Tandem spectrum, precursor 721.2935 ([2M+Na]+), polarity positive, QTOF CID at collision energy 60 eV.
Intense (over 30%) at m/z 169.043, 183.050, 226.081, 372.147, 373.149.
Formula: C19H19N5O2
